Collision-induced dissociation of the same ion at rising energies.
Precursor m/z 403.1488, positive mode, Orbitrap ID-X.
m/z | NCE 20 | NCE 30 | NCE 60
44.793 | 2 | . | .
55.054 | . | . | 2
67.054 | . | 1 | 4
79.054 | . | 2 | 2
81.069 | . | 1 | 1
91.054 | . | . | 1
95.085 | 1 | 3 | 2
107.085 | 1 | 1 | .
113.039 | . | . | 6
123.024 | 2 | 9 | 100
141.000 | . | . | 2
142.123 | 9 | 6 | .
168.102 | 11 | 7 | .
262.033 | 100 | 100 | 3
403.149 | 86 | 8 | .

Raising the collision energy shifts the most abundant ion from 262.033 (C13H9FNO2S+) to 123.024 (C7H4FO+).
Question: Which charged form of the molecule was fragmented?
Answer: [M+H]+
Question: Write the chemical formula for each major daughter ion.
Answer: 262.033 C13H9FNO2S+, 168.102 C9H14NO2+, 123.024 C7H4FO+
Question: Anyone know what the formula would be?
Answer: C21H23FN2O3S
Question: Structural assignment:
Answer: Cc1cc(NC(=O)c2cccc(F)c2)sc1C(=O)N1CC(C2CCOCC2)C1
